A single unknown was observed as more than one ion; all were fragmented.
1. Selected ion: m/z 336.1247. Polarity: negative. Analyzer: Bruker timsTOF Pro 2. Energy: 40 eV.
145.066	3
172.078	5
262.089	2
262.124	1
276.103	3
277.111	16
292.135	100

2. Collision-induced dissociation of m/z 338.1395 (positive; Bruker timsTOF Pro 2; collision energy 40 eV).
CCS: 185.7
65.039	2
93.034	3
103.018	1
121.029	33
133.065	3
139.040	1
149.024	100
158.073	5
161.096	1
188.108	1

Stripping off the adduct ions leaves 337.1320 from 336.1247 as [M-H]-, 337.1322 from 338.1395 as [M+H]+.
Chemical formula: C20H19NO4. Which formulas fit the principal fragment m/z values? from the [M-H]- precursor, 292.135 C19H18NO2-; 277.111 C18H15NO2-; 276.103 C18H14NO2-; 172.078 C11H10NO-. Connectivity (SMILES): COc1ccc2c(c1)C1(CC1)CN(C(=O)c1ccc(C(=O)O)cc1)C2.
